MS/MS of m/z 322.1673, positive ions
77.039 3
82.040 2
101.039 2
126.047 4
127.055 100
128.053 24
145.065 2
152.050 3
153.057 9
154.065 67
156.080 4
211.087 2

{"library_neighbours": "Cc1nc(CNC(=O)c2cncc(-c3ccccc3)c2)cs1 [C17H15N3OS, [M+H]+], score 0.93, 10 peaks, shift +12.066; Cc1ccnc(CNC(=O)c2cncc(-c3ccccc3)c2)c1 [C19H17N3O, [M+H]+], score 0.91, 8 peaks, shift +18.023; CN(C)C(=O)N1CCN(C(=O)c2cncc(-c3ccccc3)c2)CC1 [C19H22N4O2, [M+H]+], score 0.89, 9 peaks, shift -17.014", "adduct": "[M+H]+", "candidate_formulas": "C15H28FNOS2 (+1.2 ppm), C18H19N5O (+3.3 ppm), C14H24FNO6 (+3.9 ppm), C15H29ClNO2P (-7.5 ppm); 24 CHNOPSFCl formulas within 10 ppm", "formula": "C18H19N5O", "diagnostic_ions": "77.039 = phenyl", "rdbe": "12", "smiles": "CC(C)n1ncnc1CNC(=O)c1cncc(-c2ccccc2)c1", "instrument": "Bruker timsTOF Pro 2", "collision_energy": "60 eV", "ccs": "187.9"}
